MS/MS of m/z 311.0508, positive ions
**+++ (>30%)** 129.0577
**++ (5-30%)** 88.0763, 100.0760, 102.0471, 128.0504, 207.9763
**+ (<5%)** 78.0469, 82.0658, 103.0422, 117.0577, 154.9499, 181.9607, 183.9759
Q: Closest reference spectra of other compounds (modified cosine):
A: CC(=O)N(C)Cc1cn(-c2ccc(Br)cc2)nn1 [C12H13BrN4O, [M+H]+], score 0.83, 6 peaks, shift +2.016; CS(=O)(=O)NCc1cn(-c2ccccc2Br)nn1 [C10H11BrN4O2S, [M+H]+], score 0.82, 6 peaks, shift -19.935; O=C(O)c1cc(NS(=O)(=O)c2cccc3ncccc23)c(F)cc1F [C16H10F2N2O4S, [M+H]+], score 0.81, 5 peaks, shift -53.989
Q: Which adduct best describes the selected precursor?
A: [M+H]+
Q: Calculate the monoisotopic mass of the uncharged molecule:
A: 310.0429
Q: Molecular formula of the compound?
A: C12H15BrN4O
Q: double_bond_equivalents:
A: 7
Q: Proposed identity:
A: 2-({[1-(4-bromophenyl)-1H-1,2,3-triazol-4-yl]methyl}(methyl)amino)ethan-1-ol
Q: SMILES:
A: CN(CCO)Cc1cn(-c2ccc(Br)cc2)nn1
Q: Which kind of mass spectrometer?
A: Bruker timsTOF Pro 2
Q: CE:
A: 40 eV
Q: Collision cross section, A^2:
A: 169.6
